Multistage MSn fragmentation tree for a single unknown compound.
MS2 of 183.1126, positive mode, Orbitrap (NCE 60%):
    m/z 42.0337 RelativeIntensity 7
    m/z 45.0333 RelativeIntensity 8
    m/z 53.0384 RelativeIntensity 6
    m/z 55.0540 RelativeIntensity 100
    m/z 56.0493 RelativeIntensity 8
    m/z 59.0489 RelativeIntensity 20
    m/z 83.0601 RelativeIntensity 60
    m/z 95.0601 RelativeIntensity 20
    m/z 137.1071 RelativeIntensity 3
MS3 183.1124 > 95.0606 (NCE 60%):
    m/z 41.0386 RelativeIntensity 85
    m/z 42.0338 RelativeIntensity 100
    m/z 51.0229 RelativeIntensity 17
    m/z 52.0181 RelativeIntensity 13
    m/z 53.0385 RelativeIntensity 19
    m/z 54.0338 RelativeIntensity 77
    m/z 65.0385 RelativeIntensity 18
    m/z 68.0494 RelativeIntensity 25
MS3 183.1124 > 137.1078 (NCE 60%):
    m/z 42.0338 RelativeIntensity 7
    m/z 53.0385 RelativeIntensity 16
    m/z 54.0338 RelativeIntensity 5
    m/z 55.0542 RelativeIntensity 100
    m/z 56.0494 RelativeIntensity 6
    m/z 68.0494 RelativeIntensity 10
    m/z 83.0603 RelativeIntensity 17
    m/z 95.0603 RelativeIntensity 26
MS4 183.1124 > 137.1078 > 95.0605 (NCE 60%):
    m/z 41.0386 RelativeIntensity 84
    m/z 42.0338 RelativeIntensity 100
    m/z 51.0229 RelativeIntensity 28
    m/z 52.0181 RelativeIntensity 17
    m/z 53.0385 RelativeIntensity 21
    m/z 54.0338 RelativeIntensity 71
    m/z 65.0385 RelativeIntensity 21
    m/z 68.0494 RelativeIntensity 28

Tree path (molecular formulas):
C9H15N2O2+ -(C4H8O2)-> C5H7N2+
C9H15N2O2+ -(CH2O2)-> C8H13N2+ -(C3H6)-> C5H7N2+
1. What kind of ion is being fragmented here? [M+H]+
2. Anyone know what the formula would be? C9H14N2O2
3. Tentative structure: Cc1cnn(C(C(=O)O)C(C)C)c1
4. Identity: 3-methyl-2-(4-methyl-1H-pyrazol-1-yl)butanoic acid
